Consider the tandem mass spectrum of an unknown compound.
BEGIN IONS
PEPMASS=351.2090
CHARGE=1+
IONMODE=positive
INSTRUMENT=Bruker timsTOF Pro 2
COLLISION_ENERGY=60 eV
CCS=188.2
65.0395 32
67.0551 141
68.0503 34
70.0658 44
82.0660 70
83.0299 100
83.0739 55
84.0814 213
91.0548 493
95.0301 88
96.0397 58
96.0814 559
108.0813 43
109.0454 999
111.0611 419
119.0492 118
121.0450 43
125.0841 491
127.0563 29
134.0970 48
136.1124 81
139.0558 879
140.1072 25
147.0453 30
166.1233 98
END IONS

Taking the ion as [M+H]+, the neutral mass is 351.2090 - 1.0073 = 350.2017 Da.
There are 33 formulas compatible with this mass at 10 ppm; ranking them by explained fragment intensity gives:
C19H27FN2O3 +3.3 ppm, 95%
C12H27FN8OS +1.3 ppm, 92%
C13H28FN6O2P +6.2 ppm, 92%
C14H25F3N6O -7.1 ppm, 91%
Most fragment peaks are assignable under C19H27FN2O3, so it is kept (+3.3 ppm, RDBE 7).
Fragment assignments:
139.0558 C8H8FO+, loss of C11H20N2O2
125.0841 C7H11NO+, loss of C12H17FNO2
111.0611 C7H8F+, loss of C12H20N2O3
109.0454 C7H6F+, loss of C12H22N2O3; fluorobenzyl
96.0814 C6H10N+, loss of C13H18FNO3
84.0814 C5H10N+, loss of C14H18FNO3
67.0551 C5H7+, loss of C14H21FN2O3
Portions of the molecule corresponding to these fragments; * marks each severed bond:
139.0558 *COc1cc(C)ccc1F
125.0841 *CC(=O)NC1CCCC1*
111.0611 *c1cc(C)ccc1F
109.0454 *c1cc(C)ccc1F
Candidate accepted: COC1CCN(C2CCCC2NC(=O)COc2cc(C)ccc2F)C1, C19H27FN2O3.
